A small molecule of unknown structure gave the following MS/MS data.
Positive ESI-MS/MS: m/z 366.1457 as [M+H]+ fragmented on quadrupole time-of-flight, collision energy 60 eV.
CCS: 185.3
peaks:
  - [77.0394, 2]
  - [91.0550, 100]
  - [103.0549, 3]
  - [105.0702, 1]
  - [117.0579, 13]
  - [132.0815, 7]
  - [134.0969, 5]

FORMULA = C20H19N3O4
GROUPS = lactam, methoxy, benzene ring, morpholine
SMILES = COc1ccccc1-c1noc(C2OCC(=O)N(C)C2c2ccccc2)n1
